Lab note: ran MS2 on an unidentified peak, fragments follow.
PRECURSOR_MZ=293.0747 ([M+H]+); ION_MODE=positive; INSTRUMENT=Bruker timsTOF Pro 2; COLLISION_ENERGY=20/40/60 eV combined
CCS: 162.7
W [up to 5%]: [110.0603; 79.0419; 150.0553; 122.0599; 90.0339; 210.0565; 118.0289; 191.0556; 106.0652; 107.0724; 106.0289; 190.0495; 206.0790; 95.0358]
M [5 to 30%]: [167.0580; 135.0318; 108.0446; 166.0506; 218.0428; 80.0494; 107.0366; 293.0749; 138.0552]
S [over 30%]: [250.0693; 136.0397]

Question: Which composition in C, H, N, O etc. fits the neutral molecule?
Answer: C11H11F3N2O4
Question: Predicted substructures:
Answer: ester; methoxy; urea; benzene ring; trifluoromethyl
Question: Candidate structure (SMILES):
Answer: COC(=O)c1ccc(NC(N)=O)c(OCC(F)(F)F)c1
